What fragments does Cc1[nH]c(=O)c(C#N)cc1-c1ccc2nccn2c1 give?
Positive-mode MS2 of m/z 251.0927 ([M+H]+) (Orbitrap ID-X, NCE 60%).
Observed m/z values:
[81.0446] 62.1 | [128.0493] 8.4 | [155.0601] 43.9 | [169.0759] 7.9 | [179.0603] 8.3 | [181.0633] 23.7 = C11H7N3+ | [182.0712] 36.0 = C11H8N3+ | [183.0552] 32.1 | [184.0868] 7.1 = C11H10N3+ | [196.0868] 12.3 = C12H10N3+ | [206.0711] 19.0 = C13H8N3+ | [208.0742] 7.4 = C12H8N4+ | [210.0660] 22.6 = C12H8N3O+ | [223.0977] 20.4 = C13H11N4+ | [249.0769] 12.8 | [251.0925] 100.0 = C14H11N4O+
